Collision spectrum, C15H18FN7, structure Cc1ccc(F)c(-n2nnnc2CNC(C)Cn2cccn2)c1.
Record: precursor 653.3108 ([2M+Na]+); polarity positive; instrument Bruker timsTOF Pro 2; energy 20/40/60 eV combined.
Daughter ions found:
# Major (30-100%)
338.1512 [C15H18FN7Na+]
# Moderate (5-30%)
160.0863
# Minor (0-5%)
161.0829 [C8H9N4+]
CCS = 250.4
